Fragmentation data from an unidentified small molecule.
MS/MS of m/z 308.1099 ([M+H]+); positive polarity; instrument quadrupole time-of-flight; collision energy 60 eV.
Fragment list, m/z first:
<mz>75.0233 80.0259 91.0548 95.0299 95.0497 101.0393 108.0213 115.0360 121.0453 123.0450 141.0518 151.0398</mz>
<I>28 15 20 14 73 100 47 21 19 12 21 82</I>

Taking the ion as [M+H]+, the neutral mass is 308.1099 - 1.0073 = 307.1026 Da.
Taking C16H15F2NO3 from the 43 candidates at 10 ppm (+2.0 ppm error, RDBE 9).
The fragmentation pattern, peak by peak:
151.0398 C8H7O3+, loss of C8H9F2N
141.0518 C8H7F2+, loss of C8H9NO3
121.0453 C8H6F+, loss of C8H10FNO3
115.0360 C6H5F2+, loss of C10H11NO3
95.0497 C6H7O+, loss of C10H9F2NO2
80.0259 C5H4O+, loss of C11H12F2NO2
75.0233 C6H3+, loss of C10H13F2NO3
Likely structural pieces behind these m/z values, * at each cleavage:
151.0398 *C(=O)c1ccc(OC)cc1O
141.0518 *CCc1cccc(F)c1F
115.0360 *c1cccc(F)c1F
95.0497 *c1ccc(*)c(O)c1
Structure: COc1ccc(C(=O)NCCc2cccc(F)c2F)c(O)c1 (C16H15F2NO3).
